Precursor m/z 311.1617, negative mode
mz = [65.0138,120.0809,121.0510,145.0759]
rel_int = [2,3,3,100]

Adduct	[M-H]-
Formula	C16H20N6O
Rdbe	10
Smiles	Cc1cc(C)cc(Nc2nc(NCCO)c3cnn(C)c3n2)c1
Name	2-((6-((3,5-dimethylphenyl)amino)-1-methyl-1H-pyrazolo[3,4-d]pyrimidin-4-yl)amino)ethanol
Instrument	Orbitrap ID-X
Collision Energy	NCE 60%
